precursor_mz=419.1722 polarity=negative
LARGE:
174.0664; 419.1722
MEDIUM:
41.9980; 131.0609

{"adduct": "[M-H]-", "formula": "C23H24N4O4", "fragments": "174.0664 C9H8N3O-; 131.0609 C8H7N2-; 41.9980 CNO-", "smiles": "Cc1ccccc1-c1noc(N2CCC(C(=O)NCc3ccc4c(c3)OCO4)CC2)n1", "name": "N-[(2H-1,3-BENZODIOXOL-5-YL)METHYL]-1-[3-(2-METHYLPHENYL)-1,2,4-OXADIAZOL-5-YL]PIPERIDINE-4-CARBOXAMIDE", "instrument": "Orbitrap ID-X", "collision_energy": "merged NCE 20/45/60"}
